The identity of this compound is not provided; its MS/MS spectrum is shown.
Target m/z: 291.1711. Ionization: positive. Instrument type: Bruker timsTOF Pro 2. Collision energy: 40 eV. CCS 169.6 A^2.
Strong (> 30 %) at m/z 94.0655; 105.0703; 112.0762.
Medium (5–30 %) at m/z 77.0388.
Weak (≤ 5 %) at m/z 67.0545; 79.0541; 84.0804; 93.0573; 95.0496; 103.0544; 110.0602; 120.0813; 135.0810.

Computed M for [M+H]+: 291.1711 - 1.0073 = 290.1638
Filtering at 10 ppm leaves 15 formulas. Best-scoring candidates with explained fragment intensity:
C9H22N8OS +0.3 ppm, 96%
C16H22N2O3 +2.7 ppm, 97%
C9H19FN8O2 +8.0 ppm, 97%
C11H20F2N6O -9.8 ppm, 97%
Candidate C16H22N2O3 preferred (+2.7 ppm, RDBE 7); candidates such as C9H19FN8O2 achieve the same coverage only with more heteroatom kinds.
Assigned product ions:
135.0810 C9H11O+, loss of C7H12N2O2
112.0762 C6H10NO+, loss of C10H13NO2
110.0602 C6H8NO+, loss of C10H15NO2
105.0703 C8H9+, loss of C8H14N2O3
95.0496 C6H7O+, loss of C10H16N2O2
94.0655 C6H8N+, loss of C10H15NO3
84.0804 C5H10N+, loss of C11H13NO3
79.0541 C6H7+, loss of C10H16N2O3
77.0388 C6H5+, loss of C10H18N2O3; phenyl
Interpreted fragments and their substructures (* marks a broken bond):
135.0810 *Cc1cccc(COC)c1
112.0762 *C1CC2OCCC2N1
110.0602 *C1CC2OCCC2N1
105.0703 *Cc1cccc(C*)c1
What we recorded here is rac-(3aR,5R,6aR)-N-{[3-(methoxymethyl)phenyl]methyl}-hexahydro-2H-furo[3,2-b]pyrrole-5-carboxamide, with formula C16H22N2O3 and SMILES COCc1cccc(CNC(=O)C2CC3OCCC3N2)c1.
